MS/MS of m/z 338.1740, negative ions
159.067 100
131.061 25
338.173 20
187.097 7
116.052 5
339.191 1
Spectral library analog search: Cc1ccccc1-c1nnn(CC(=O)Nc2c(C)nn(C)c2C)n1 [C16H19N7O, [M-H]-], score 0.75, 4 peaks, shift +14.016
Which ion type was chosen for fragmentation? [M-H]-
Anyone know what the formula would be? C17H21N7O
Proposed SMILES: Cc1ccc(-c2nnn(C(C)C(=O)Nc3c(C)nn(C)c3C)n2)cc1
Which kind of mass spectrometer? Bruker timsTOF Pro 2
Which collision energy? 20 eV
CCS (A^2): 192.6
